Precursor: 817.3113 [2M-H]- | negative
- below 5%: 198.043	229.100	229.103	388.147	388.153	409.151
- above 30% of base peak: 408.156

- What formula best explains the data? C20H22F3N3O3
- Predicted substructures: amide; methoxy; tertiary amine; benzene ring; pyridine; pyrrolidine; trifluoromethyl
- Which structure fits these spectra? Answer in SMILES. COc1cc(OC)cc(-c2cccc(NC(=O)C3CCN(CC(F)(F)F)C3)n2)c1
- MS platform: Bruker timsTOF Pro 2
- Collision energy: stepped 20/40/60 eV
- CCS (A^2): 277.1
